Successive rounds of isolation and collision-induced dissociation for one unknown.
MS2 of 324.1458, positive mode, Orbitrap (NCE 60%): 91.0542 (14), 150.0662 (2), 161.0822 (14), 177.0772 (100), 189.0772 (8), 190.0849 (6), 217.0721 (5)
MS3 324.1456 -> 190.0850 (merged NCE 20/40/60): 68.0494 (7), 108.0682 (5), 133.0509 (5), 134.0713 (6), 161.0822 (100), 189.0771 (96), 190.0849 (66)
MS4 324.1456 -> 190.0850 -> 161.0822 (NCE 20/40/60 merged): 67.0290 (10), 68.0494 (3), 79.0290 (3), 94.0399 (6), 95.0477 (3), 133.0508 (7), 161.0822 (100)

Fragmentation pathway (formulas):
C17H18N5O2+ -(C8H8NO)-> C9H10N4O+ -(CHO)-> C8H9N4+
{"adduct": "[M+H]+", "formula": "C17H17N5O2", "smiles": "O=C(Cn1cnc2nc3n(c2c1=O)CCC3)NCc1ccccc1"}
